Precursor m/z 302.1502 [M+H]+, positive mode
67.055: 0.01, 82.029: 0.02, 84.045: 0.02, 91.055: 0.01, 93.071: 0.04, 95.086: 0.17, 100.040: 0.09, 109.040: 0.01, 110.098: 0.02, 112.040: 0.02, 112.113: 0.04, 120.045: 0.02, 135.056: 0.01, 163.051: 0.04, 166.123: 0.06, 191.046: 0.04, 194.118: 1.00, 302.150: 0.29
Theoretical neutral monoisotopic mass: 301.1426. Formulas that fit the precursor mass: C16H19N3O3 (+0.9 ppm), C9H19N9OS (-1.3 ppm), C11H20ClN7O (+3.8 ppm), C13H26ClF2NS (-4.4 ppm), C9H24N3O6P (+8.8 ppm); 31 CHNOPSFCl formulas within 10 ppm. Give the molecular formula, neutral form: C16H19N3O3. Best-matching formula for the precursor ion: C16H20N3O3+. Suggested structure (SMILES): O=C(CCc1nc(-c2ccoc2)no1)N1CCC(C2CC2)C1. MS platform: Bruker timsTOF Pro 2. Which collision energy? stepped 20/40/60 eV. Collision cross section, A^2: 174.5.
